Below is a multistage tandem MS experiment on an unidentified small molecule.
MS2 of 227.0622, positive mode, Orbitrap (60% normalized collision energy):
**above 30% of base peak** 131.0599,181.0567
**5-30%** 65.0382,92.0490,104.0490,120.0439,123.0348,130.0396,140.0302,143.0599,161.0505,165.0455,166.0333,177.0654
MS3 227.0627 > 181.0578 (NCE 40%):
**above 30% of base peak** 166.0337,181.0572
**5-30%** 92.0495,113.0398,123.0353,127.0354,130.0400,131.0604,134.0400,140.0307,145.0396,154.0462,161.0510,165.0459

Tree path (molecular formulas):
C10H9F2N2O2+ -(CH2O2)-> C9H7F2N2+
Adduct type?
[M+H]+
So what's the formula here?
C10H8F2N2O2
Output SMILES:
Cn1c(C(F)(F)C(=O)O)nc2ccccc21
